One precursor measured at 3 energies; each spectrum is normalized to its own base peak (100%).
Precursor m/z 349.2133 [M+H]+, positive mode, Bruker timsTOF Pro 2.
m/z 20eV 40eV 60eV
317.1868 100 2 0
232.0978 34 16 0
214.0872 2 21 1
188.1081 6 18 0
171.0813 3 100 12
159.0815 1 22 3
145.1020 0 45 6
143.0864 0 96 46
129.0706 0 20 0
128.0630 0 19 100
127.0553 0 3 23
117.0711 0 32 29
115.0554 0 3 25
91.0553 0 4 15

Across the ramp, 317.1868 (C18H25N2O3+) is the base peak at the low end and 128.0630 (C10H8+) at the high end.
Note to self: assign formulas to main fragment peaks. 317.1868 C18H25N2O3+, 232.0978 C13H14NO3+, 214.0872 C13H12NO2+, 188.1081 C12H14NO+, 171.0813 C12H11O+, 159.0815 C11H11O+, 145.1020 C11H13+, 143.0864 C11H11+
Molecular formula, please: C19H28N2O4
Candidate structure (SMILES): CCC(C)(CNC(=O)N1CCC(c2ccccc2C(=O)O)CC1)OC
Assigned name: 2-{1-[(2-methoxy-2-methylbutyl)carbamoyl]piperidin-4-yl}benzoic acid
